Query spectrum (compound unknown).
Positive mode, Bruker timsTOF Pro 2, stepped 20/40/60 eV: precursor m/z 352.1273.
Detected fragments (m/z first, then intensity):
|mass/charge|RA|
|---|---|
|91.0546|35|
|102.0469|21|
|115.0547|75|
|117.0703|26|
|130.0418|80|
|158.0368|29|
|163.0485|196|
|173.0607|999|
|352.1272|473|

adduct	[M+H]+
neutral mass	351.1195
precursor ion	C17H17F3N3O2+
fragments	173.0607 C11H9O2+; 163.0485 C6H6F3N2+; 115.0547 C9H7+
diagnostic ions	91.0546 = benzyl/tropylium
formula	C17H16F3N3O2
rdbe	10
groups	amide, benzene ring, furan, imidazole, trifluoromethyl
smiles	CCc1ccc2occ(C(=O)NCc3nccn3CC(F)(F)F)c2c1
